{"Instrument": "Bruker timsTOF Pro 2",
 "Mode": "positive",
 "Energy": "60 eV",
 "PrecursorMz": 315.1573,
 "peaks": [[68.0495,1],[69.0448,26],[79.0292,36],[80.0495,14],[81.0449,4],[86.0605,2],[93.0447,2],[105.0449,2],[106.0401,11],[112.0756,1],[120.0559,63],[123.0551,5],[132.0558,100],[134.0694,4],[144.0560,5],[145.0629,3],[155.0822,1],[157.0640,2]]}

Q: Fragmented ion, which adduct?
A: [M+H]+
Q: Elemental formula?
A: C15H18N6O2
Q: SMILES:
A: COC1CC(c2nc(C)no2)N(Cc2cnc3ncccn23)C1
Q: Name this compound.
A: 5-[(2R,4R)-1-({imidazo[1,2-a]pyrimidin-3-yl}methyl)-4-methoxypyrrolidin-2-yl]-3-methyl-1,2,4-oxadiazole
